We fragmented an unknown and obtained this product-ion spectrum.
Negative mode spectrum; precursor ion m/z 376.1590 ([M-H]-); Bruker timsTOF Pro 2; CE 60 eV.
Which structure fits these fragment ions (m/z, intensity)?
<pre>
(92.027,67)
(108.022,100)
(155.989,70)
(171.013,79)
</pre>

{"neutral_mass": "377.1661", "precursor_ion": "C20H26NO4S-", "fragments": "171.013 C7H7O3S-, 155.989 C6H4O3S-, 92.027 C6H4O-", "formula": "C20H27NO4S", "groups": "amide, sulfone, benzene ring", "smiles": "CC(Oc1ccc(S(C)(=O)=O)cc1)C(=O)NC12CC3CC(CC(C3)C1)C2", "name": "N-(adamantan-1-yl)-2-(4-methanesulfonylphenoxy)propanamide"}
